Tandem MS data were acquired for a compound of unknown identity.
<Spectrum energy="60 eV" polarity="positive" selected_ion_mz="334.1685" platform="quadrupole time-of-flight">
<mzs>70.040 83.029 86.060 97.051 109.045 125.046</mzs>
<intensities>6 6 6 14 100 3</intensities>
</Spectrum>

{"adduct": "[M+H]+", "formula": "C16H20FN5O2", "smiles": "CN(C)C(=O)Cn1cnc(NC(=O)C(CC)c2ccc(F)cc2)n1"}
